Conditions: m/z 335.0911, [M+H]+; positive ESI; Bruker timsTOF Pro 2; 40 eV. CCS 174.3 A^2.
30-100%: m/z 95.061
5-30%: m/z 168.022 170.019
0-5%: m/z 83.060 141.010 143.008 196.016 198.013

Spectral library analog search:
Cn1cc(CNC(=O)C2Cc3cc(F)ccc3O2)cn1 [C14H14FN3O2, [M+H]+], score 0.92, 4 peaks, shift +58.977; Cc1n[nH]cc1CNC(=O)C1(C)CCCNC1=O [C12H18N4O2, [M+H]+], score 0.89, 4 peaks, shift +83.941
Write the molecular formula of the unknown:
C15H15ClN4O3
Molecular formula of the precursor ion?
C15H16ClN4O3+
Groups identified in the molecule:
amide; lactam; benzene ring; pyrazole; aryl chloride
Structure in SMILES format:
Cn1nccc1CNC(=O)CN1C(=O)COc2ccc(Cl)cc21
